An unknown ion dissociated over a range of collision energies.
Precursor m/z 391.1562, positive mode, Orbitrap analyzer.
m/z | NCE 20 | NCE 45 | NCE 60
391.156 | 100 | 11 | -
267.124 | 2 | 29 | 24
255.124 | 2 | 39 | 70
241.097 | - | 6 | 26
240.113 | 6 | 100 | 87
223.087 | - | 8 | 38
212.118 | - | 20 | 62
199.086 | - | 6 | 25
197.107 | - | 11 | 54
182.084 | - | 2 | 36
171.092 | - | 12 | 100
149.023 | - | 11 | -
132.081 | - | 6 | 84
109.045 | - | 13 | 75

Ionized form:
[M+H]+
Label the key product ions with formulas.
267.124 C15H15N4O+, 255.124 C14H15N4O+, 109.045 C7H6F+
Suggest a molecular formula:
C22H19FN4O2
Compound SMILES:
Cc1ccc(-n2nc3c(=O)n(CC(=O)c4ccc(F)cc4)nc(C)c3c2C)cc1
